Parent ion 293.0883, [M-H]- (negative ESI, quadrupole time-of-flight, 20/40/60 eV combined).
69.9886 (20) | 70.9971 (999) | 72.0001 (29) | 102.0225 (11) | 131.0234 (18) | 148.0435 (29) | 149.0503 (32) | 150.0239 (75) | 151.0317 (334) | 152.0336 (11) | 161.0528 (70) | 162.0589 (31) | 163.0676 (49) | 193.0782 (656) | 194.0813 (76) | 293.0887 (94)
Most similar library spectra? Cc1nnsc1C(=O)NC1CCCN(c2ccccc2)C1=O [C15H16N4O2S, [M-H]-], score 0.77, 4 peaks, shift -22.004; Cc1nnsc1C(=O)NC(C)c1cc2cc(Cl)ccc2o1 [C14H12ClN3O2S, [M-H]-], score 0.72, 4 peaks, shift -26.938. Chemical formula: C13H15FN4OS. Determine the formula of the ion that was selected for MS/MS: C13H14FN4OS-. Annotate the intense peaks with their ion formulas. 193.0782 C10H10FN2O-; 163.0676 C9H8FN2-; 161.0528 C9H6FN2-; 151.0317 C7H4FN2O-; 150.0239 C7H3FN2O-. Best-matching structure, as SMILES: Cc1nnsc1C(=O)Nc1ccc(F)cc1NC(C)C. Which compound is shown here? N-{4-fluoro-2-[(propan-2-yl)amino]phenyl}-4-methyl-1,2,3-thiadiazole-5-carboxamide.
